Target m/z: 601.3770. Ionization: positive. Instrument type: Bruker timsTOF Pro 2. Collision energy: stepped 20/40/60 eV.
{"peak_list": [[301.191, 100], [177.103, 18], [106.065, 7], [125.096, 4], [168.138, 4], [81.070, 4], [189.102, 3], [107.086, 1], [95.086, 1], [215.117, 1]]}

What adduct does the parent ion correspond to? [2M+H]+. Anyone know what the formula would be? C18H24N2O2. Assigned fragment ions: 301.191 C18H25N2O2+; 189.102 C11H13N2O+; 177.103 C10H13N2O+; 168.138 C10H18NO+; 125.096 C8H13O+; 106.065 C7H8N+; 81.070 C6H9+. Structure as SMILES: O=C1C(NC2CCCC3OCCC23)CCN1c1ccccc1.
